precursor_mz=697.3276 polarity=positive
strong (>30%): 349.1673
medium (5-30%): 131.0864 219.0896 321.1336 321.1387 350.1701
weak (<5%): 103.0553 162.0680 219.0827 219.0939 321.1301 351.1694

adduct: [2M+H]+
formula: C20H20N4O2
fragments: 349.1673 C20H21N4O2+, 321.1336 C18H17N4O2+, 219.0896 C10H11N4O2+, 131.0864 C10H11+
smiles: C1CCC1(NC(=O)COc1cccc(-n2cncn2)c1)c1ccccc1
name: N-(1-phenylcyclobutyl)-2-[3-(1H-1,2,4-triazol-1-yl)phenoxy]acetamide
instrument: Bruker timsTOF Pro 2
collision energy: 20/40/60 eV combined
ccs: 252.4
